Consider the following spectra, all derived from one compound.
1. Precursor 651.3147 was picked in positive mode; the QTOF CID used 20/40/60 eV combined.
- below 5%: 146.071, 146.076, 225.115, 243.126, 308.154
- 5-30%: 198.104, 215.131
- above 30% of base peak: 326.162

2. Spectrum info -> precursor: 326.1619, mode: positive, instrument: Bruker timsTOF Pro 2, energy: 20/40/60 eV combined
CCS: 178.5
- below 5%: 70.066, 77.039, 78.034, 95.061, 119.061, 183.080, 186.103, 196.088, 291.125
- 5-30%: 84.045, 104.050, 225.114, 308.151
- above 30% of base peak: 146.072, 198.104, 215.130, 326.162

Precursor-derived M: 325.1537 from 651.3147 as [2M+H]+; 325.1546 from 326.1619 as [M+H]+.
What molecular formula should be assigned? C17H19N5O2. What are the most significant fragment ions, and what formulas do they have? from the [M+H]+ precursor, 225.114 C13H13N4+, 215.130 C12H15N4+, 198.104 C12H12N3+, 146.072 C8H8N3+, 84.045 C4H6NO+. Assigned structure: O=C1CCC(C(=O)N2CCCC2c2nc(-c3ccccc3)n[nH]2)N1.
